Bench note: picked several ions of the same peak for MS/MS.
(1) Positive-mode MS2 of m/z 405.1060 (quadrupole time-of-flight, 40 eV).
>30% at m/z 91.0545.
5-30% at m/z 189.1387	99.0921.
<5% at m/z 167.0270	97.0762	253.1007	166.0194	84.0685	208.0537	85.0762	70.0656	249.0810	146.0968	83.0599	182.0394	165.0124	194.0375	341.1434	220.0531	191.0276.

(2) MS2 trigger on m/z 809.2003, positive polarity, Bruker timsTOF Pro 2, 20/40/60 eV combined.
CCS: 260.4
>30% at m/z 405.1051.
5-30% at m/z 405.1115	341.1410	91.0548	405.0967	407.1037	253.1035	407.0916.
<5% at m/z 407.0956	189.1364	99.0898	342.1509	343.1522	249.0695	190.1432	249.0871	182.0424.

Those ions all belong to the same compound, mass 404.0987 from 405.1060 as [M+H]+, 404.0965 from 809.2003 as [2M+H]+.
{"formula": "C18H20N4O3S2", "fragments": "from the [M+H]+ precursor, 253.1007 C12H17N2O2S+; 167.0270 C7H7N2OS+; 99.0921 C5H11N2+; 97.0762 C5H9N2+; 91.0545 C7H7+", "smiles": "O=c1[nH]c(CN2CCN(S(=O)(=O)Cc3ccccc3)CC2)nc2ccsc12"}
